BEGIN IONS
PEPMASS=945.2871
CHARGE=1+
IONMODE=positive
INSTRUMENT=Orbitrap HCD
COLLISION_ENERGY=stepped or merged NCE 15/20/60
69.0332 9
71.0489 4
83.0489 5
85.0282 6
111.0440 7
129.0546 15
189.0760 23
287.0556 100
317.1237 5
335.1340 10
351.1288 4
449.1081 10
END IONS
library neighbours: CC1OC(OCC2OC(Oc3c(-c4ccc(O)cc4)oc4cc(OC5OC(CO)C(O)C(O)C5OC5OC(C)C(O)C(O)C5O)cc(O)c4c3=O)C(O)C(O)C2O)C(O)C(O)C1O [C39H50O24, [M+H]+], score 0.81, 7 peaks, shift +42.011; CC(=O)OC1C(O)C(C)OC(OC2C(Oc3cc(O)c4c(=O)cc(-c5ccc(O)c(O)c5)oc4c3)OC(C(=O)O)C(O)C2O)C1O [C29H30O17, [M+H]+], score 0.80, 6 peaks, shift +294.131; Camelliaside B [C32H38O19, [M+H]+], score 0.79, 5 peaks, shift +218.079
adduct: [M+H]+
formula: C41H52O25
class: Flavonoid glycosides
smiles: CC(=O)OC1C(C)OC(OC2C(Oc3c(-c4ccc(O)cc4)oc4cc(OC5OC(CO)C(O)C(O)C5O)cc(O)c4c3=O)OC(COC3OC(C)C(O)C(O)C3O)C(O)C2O)C(O)C1O
